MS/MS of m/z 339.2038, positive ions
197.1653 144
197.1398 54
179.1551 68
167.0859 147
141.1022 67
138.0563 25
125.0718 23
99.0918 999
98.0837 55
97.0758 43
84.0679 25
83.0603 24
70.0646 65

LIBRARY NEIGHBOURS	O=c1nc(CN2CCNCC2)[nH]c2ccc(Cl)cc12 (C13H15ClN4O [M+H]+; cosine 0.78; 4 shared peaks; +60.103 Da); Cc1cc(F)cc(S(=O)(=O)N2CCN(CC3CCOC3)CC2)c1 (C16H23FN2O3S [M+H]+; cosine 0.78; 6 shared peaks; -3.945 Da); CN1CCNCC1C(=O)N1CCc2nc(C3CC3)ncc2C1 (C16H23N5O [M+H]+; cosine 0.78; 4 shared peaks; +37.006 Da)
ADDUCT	[M+H]+
CANDIDATE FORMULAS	C13H27FN4O5 (-0.1 ppm), C16H26N4O4 (+3.3 ppm), C14H23FN8O (-4.0 ppm), C15H29F2N2O2P (+9.0 ppm), C13H28ClFN6O (-9.4 ppm); 27 CHNOPSFCl formulas within 10 ppm
FORMULA	C16H26N4O4
PRECURSOR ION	C16H27N4O4+
GROUPS	carboxylic acid, amide, tertiary amine, piperazine
SMILES	C(=O)(C(C(=O)O)C(C)(C)C)N1CCN(Cc2noc(CC)n2)CC1
NAME	2-{4-[(5-ethyl-1,2,4-oxadiazol-3-yl)methyl]piperazine-1-carbonyl}-3,3-dimethylbutanoic acid
INSTRUMENT	Bruker timsTOF Pro 2
COLLISION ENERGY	40 eV
CCS	182.6
